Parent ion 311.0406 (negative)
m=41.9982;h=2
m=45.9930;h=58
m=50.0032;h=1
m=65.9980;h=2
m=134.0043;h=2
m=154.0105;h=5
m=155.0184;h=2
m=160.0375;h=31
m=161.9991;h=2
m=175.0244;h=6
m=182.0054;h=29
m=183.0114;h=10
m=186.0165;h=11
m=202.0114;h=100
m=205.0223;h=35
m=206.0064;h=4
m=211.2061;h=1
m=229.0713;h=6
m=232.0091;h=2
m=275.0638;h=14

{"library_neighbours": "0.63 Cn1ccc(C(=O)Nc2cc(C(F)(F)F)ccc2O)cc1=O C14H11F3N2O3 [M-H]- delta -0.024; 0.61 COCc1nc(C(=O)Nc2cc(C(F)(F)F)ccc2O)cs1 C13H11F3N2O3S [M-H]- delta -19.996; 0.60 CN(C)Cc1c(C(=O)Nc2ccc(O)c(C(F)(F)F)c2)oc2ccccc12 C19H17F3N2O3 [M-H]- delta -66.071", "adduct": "[M+Cl]-", "neutral_mass": "276.0722", "formula": "C11H11F3N2O3", "precursor_ion": "C11H11ClF3N2O3-", "neutral_losses": "ClH (hydrogen chloride) to 275.0638", "rdbe": "6", "class": "Benzene and substituted derivatives / Trifluoromethylbenzenes", "groups": "amide; nitro; benzene ring; trifluoromethyl", "name": "flutamide", "smiles": "CC(C)C(=O)Nc1ccc([N+](=O)[O-])c(C(F)(F)F)c1", "instrument": "Orbitrap ID-X", "collision_energy": "NCE 60"}
